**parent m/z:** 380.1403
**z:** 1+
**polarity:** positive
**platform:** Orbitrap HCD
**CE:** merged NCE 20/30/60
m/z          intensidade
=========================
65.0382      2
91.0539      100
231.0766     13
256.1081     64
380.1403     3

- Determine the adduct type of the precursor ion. [M+H]+
- Uncharged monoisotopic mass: 379.1332
- What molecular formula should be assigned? C21H18FN3O3
- Is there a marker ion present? 91.0539 = benzyl/tropylium
- Total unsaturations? 14
- What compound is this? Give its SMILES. O=C(c1cnc(OCc2ccccc2)cn1)N1CCOc2cccc(F)c2C1
